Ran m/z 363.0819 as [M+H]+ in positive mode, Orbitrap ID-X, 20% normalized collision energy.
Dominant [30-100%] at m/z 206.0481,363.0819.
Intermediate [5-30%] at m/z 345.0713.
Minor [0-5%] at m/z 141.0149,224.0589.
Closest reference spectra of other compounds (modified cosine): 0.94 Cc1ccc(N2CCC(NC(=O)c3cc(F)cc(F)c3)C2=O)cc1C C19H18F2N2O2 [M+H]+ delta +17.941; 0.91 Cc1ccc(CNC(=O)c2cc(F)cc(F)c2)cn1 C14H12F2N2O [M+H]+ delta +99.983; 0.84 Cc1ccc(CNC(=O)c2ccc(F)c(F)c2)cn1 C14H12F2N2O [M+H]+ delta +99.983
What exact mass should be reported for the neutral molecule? 362.0746
Identify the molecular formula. C17H13ClF2N4O
Which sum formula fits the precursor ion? C17H14ClF2N4O+
2D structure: c1c(F)cc(F)cc1C(=O)NCCc1nc(-c2ccc(Cl)cc2)n[nH]1
